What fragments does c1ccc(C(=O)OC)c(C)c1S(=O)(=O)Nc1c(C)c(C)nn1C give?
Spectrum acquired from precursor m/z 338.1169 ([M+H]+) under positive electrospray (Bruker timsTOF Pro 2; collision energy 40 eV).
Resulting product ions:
83.0607 9
97.0765 2
107.0609 2
124.0875 100
125.0948 27
